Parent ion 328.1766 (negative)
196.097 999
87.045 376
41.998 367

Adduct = [M-H]-
Neutral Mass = 329.1838
Candidate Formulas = C16H27NO6 (+0.1 ppm), C14H29F2NO3S (+0.8 ppm), C12H24ClN9 (-1.3 ppm), C14H27ClF3N3 (-2.1 ppm), C11H28ClN5O4 (+2.7 ppm); 16 CHNOPSFCl formulas within 5 ppm
Formula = C16H27NO6
Diagnostic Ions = 41.998 = cyanate
Rdbe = 4
Class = Organic acids and derivatives > Carboxylic acids and derivatives > Amino acids, peptides, and analogues
Groups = carboxylic acid; ester; carbamate
Name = Gabapentin enacarbil
Smiles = CC(OC(=O)NCC1(CC(=O)O)CCCCC1)OC(=O)C(C)C
Instrument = Orbitrap ID-X
Collision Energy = merged NCE 15/20/60
